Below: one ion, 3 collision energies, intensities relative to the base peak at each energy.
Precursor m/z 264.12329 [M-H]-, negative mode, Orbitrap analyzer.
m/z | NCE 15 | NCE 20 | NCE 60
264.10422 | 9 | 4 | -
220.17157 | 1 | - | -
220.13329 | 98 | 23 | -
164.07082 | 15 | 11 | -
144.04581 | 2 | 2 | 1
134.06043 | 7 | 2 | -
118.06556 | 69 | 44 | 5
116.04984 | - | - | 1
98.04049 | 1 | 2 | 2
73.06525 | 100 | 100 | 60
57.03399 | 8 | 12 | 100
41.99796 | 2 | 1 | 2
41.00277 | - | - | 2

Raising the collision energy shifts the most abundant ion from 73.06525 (C4H9O-) to 57.03399 (C3H5O-).
{"fragments": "220.13329 C13H18NO2-, 164.07082 C9H10NO2-, 118.06556 C8H8N-, 73.06525 C4H9O-, 57.03399 C3H5O-", "formula": "C14H19NO4", "class": "Organic acids and derivatives / Carboxylic acids and derivatives", "smiles": "CN(C(=O)OC(C)(C)C)C(C(=O)O)c1ccccc1", "name": "boc-d-n-me-phg-oh"}
